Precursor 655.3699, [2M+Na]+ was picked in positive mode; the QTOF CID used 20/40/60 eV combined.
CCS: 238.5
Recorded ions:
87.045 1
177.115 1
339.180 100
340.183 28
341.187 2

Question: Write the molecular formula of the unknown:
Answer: C17H24N4O2
Question: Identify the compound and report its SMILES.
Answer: Cc1cc2nc(C)c(CCC(=O)NCC(O)C3CC3)c(C)n2n1
Question: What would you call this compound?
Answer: N-(2-cyclopropyl-2-hydroxyethyl)-3-{2,5,7-trimethylpyrazolo[1,5-a]pyrimidin-6-yl}propanamide
